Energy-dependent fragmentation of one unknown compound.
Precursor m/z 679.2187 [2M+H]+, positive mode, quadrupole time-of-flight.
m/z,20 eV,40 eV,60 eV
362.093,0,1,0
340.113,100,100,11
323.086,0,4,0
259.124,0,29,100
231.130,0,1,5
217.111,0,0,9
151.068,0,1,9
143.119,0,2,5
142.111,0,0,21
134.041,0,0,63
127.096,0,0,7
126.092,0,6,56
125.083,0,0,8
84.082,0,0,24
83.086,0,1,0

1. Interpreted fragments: 126.092 C7H12NO+; 84.082 C5H10N+
2. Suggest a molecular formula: C15H18FN3O3S
3. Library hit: 1-(2-cyano-4-fluorophenyl)-N-(2,2-dimethyl-6-oxopiperidin-3-yl)methanesulfonamide
4. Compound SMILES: CC1(C)NC(=O)CCC1NS(=O)(=O)Cc1ccc(F)cc1C#N
